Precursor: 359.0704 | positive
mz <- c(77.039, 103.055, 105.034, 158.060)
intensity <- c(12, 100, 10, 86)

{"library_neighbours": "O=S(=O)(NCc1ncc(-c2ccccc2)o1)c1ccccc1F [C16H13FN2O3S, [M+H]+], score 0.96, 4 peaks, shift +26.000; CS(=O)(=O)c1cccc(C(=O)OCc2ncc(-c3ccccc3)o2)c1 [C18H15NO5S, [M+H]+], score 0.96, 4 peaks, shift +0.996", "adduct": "[M+H]+", "neutral_mass": "358.0623", "formula": "C17H14N2O5S", "rdbe": "12", "smiles": "NS(=O)(=O)c1ccc(C(=O)OCc2ncc(-c3ccccc3)o2)cc1", "instrument": "Bruker timsTOF Pro 2", "collision_energy": "stepped 20/40/60 eV", "ccs": "193.1"}
